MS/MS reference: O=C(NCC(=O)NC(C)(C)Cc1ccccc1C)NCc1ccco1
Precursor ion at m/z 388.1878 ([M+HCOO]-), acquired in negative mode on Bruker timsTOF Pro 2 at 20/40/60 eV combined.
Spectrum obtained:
- 105.071 (64);
- 113.072 (11);
- 219.150 (100);
- 245.128 (6);
- 342.183 (93)
